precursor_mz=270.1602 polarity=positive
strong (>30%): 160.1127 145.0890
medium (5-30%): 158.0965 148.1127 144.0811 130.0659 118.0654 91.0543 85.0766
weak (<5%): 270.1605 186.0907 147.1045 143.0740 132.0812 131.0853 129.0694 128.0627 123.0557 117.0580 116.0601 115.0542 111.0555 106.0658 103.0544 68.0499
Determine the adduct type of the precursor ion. [M+H]+. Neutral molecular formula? C16H19N3O. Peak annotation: 160.1127 C11H14N+; 145.0890 C10H11N+; 144.0811 C10H10N+. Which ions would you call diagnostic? 91.0543 = benzyl/tropylium. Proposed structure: c1cc2c(c(NCc3nc(C4CC4)no3)c1)CCCC2. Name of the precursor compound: N-[(3-cyclopropyl-1,2,4-oxadiazol-5-yl)methyl]-5,6,7,8-tetrahydronaphthalen-1-amine. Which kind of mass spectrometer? Bruker timsTOF Pro 2. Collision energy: stepped 20/40/60 eV. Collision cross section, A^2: 168.8.
